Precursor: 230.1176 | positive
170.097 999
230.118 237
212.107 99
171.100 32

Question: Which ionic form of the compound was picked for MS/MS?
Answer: [M+H]+
Question: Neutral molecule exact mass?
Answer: 229.1103
Question: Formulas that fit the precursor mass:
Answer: C14H15NO2 (+0.2 ppm), C9H16ClN5 (+3.9 ppm), C11H16FNO3 (-4.8 ppm); 7 CHNOPSFCl formulas within 5 ppm
Question: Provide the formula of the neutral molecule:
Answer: C14H15NO2
Question: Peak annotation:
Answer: 212.107 C14H14NO+, 170.097 C12H12N+
Question: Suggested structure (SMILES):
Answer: C1CCc2c([nH]c3ccccc23)C1CC(=O)O
Question: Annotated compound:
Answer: 2-(2,3,4,9-tetrahydro-1H-carbazol-1-yl)acetic acid
Question: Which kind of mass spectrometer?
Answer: Orbitrap ID-X
Question: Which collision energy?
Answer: 20% (normalized)
